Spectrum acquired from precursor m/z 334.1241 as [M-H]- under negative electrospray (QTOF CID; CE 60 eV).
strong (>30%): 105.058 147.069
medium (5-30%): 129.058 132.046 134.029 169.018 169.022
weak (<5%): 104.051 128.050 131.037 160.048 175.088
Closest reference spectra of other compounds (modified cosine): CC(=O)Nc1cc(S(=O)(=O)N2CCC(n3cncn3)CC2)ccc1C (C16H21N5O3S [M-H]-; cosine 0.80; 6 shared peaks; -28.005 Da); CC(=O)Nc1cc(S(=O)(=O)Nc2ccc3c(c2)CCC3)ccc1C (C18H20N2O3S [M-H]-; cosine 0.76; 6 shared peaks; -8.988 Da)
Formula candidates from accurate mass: C15H26ClNO3S (-2.4 ppm), C16H21N3O3S (+3.0 ppm), C12H21N3O8 (-4.4 ppm); 58 CHNOPSFCl formulas within 10 ppm
What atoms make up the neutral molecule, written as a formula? C16H21N3O3S
Main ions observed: 169.022 C7H7NO2S-, 147.069 C9H9NO-, 134.029 C4H8NO2S-, 132.046 C8H6NO-, 131.037 C8H5NO-, 129.058 C9H7N-, 105.058 C7H7N-, 104.051 C7H6N-
What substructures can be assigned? amide; nitrile; sulfonamide; benzene ring
Structure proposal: CC(=O)Nc1cc(S(=O)(=O)N(CCC#N)CC2CC2)ccc1C
